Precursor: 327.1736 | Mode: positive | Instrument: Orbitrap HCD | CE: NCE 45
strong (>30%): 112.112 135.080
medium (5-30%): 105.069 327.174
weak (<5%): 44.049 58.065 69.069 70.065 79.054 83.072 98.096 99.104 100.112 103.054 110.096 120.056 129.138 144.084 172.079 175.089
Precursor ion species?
[M+H]+
State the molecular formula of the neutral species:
C16H26N2O3S
Proposed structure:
COc1ccc(CCS(=O)(=O)NCC2CCN(C)CC2)cc1
